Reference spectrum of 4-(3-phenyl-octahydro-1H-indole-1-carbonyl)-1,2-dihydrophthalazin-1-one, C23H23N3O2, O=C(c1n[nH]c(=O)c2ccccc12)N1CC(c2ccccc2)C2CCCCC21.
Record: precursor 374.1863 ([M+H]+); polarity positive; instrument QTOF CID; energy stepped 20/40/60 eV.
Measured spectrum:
90.035	18%
91.055	15% (C7H7+)
117.045	17% (C7H5N2+)
117.071	42% (C9H9+)
143.086	16% (C11H11+)
145.040	77% (C8H5N2O+)
173.035	100% (C9H5N2O2+)
185.133	26% (C14H17+)
190.062	16% (C9H8N3O2+)
202.062	86% (C10H8N3O2+)
292.108	14% (C17H14N3O2+)
374.187	64% (C23H24N3O2+)
CCS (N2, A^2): 193.7
